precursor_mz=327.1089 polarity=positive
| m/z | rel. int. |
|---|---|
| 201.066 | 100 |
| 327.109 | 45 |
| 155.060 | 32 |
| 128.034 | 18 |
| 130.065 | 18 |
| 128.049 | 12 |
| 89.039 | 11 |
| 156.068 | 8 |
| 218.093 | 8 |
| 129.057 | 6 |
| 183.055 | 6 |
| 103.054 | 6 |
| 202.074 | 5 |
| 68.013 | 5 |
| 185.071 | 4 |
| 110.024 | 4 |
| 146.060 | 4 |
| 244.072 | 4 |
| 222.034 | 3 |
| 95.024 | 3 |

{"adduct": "[M+H]+", "candidate_formulas": "C6H18ClF3N8S (+0.1 ppm), C16H14N4O4 (+0.4 ppm), C14H16F2N4OS (+1.0 ppm), C16H20ClFN2S (-1.1 ppm), C10H19ClF4N2O3 (-1.3 ppm); 34 CHNOPSFCl formulas within 5 ppm", "formula": "C16H14N4O4", "smiles": "Cc1ocnc1C(=O)NCc1cccc(-n2ccc(C(=O)O)n2)c1", "instrument": "Orbitrap ID-X", "collision_energy": "NCE 20/45/60 merged"}
